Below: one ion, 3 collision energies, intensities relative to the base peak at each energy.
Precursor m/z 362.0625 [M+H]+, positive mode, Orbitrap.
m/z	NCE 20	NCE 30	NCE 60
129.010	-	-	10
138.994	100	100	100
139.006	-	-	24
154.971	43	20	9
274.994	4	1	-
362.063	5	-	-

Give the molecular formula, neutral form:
C18H16ClNO3S
Structure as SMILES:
c1ccc(OC(=O)c2ccc(Cl)cc2)c(C(=S)N2CCOCC2)c1
